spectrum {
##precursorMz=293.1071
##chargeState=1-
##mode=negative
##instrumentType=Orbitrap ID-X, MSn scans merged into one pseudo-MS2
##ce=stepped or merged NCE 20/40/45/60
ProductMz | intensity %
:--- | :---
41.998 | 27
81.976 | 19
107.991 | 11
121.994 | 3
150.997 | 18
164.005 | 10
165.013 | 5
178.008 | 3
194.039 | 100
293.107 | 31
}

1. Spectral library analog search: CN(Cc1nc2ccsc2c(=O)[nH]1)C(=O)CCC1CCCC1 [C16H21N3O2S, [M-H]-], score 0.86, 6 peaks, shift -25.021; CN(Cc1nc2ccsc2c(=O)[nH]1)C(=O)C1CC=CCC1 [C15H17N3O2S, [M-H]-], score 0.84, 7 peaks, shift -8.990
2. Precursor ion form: [M-H]-
3. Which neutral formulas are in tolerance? C11H20FN2O4P (-0.3 ppm), C13H18N4O2S (-2.3 ppm), C15H19ClN2O2 (+3.0 ppm); 15 CHNOPSFCl formulas within 5 ppm
4. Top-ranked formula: C13H18N4O2S
5. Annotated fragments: 194.039 C8H8N3OS-, 150.997 C6H3N2OS-, 41.998 CNO-
6. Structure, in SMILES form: s1ccc2[nH]c(CN(C)C(=O)C(N)CCC)nc(=O)c12
